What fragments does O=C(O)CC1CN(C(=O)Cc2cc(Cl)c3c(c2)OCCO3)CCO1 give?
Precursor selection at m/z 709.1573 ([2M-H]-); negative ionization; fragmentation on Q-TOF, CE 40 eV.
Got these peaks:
large (> 30 %): [144.067 [C6H10NO3-] / 354.075 [C16H17ClNO6-]]
medium (5–30 %): [183.022 [C9H8ClO2-]]
small (≤ 5 %): [227.012 [C10H8ClO4-]]
CCS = 240.8
